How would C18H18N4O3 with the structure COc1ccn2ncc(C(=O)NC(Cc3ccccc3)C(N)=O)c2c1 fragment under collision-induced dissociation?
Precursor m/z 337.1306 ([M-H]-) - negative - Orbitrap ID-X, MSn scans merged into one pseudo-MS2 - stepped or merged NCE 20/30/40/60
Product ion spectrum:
ABUNDANT [>30%]: 132.0326 [C7H4N2O-],104.0378 [C6H4N2-]
LESS ABUNDANT [5-30%]: 147.0558 [C8H7N2O-],190.0611 [C9H8N3O2-],63.0112,41.9982 [CNO-],146.0601 [C9H8NO-]
LOW ABUNDANCE [<5%]: 337.1283 [C18H17N4O3-],64.0190
